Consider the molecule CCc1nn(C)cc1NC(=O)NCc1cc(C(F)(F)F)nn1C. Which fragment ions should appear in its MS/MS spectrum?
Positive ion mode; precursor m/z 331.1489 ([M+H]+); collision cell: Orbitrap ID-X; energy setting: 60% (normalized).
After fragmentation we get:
MAJOR: m/z 124.051 [C5H6N3O+] 152.082 [C7H10N3O+] 163.048 [C6H6F3N2+]
MODERATE: m/z 56.050 69.045 81.045 [C4H5N2+] 109.076 [C6H9N2+] 131.085
